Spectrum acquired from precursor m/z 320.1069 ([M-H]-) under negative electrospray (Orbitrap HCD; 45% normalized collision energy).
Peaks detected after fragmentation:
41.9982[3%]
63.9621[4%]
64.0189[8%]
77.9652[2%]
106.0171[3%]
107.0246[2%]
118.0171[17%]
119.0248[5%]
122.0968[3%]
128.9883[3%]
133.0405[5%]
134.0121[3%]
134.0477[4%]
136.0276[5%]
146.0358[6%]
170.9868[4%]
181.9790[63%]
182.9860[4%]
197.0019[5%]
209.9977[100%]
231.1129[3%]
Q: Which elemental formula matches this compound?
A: C15H19N3O3S
Q: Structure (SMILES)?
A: Cc1noc2ncc(S(=O)(=O)NCCC3=CCCCC3)cc12
